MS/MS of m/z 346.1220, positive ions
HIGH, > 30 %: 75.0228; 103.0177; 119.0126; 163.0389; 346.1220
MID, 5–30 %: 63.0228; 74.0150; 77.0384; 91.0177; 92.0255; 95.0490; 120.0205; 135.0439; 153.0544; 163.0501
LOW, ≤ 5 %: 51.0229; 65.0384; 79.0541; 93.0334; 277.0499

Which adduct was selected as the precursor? [M+H]+. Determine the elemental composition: C17H19N3O3S. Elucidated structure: C1(c2nnc(C)s2)CCN(C(=O)c2ccc(C(=O)OC)cc2)CC1. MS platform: Orbitrap ID-X, MSn scans merged into one pseudo-MS2. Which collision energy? NCE 20/30/40/60 merged.
